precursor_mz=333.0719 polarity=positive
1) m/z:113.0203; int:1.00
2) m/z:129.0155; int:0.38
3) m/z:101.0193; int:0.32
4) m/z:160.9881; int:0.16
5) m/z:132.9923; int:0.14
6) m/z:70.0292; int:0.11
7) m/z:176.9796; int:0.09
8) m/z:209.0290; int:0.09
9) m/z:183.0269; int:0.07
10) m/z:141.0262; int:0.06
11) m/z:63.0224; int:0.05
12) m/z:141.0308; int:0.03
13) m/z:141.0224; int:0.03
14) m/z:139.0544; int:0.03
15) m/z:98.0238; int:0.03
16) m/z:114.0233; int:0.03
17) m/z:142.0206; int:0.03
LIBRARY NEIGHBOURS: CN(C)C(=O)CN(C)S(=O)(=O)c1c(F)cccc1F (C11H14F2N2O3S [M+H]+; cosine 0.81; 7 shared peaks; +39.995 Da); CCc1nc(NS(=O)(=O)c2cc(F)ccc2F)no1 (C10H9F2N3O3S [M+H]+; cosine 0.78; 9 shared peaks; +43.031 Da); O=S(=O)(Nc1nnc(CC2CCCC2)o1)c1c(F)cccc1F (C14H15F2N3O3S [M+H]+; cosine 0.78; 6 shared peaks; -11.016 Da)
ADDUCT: [M+H]+
NEUTRAL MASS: 332.0642
FORMULA: C13H14F2N2O4S
FRAGMENTS: 113.0203 C6H3F2+, 70.0292 C3H4NO+
SMILES: CC(C)N1C(=O)CC(NS(=O)(=O)c2ccc(F)cc2F)C1=O
INSTRUMENT: Bruker timsTOF Pro 2
COLLISION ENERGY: 60 eV
CCS: 168.3
